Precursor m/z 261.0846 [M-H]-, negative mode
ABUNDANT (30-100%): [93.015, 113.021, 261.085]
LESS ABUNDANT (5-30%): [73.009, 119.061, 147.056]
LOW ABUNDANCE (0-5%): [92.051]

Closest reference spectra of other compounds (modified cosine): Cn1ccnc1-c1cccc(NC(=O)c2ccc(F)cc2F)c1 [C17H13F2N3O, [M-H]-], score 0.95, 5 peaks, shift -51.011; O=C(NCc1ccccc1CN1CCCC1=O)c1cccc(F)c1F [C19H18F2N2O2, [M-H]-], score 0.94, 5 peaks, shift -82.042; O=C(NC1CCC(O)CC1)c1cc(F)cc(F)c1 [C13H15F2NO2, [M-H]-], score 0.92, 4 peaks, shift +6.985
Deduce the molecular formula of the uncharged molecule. C14H12F2N2O
Determine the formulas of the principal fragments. 147.056 C8H7N2O-; 119.061 C7H7N2-; 113.021 C6H3F2-; 93.015 C6H2F-; 92.051 C6H6N-; 73.009 C6H-
Substructure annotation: amide, benzene ring, pyridine, aryl fluoride
Translate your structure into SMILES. Cc1ccc(CNC(=O)c2ccc(F)c(F)c2)cn1
Proposed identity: 3,4-difluoro-N-[(6-methylpyridin-3-yl)methyl]benzamide
Instrument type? Bruker timsTOF Pro 2
Which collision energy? 20/40/60 eV combined
CCS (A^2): 159.7
